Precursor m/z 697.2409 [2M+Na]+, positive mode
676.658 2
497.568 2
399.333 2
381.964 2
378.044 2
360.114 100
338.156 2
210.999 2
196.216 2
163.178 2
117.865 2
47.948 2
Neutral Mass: 337.1249
Formula: C19H19N3OS
Precursor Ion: C38H38N6NaO2S2+
Fragments: 360.114 C19H19N3NaOS+
Instrument: Bruker timsTOF Pro 2
Collision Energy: 40 eV
Ccs: 257.9
